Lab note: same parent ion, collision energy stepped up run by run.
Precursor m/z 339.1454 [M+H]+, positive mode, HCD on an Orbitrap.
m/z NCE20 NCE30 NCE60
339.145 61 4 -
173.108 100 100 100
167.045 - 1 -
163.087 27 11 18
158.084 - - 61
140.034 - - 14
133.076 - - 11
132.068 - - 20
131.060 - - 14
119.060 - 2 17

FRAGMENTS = 173.108 C11H13N2+, 163.087 C9H11N2O+, 158.084 C10H10N2+, 133.076 C8H9N2+, 132.068 C8H8N2+, 131.060 C8H7N2+, 119.060 C7H7N2+
FORMULA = C18H18N4O3
SMILES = CC(C)C(NC(=O)c1ccc(C(=O)O)cn1)c1nc2ccccc2[nH]1
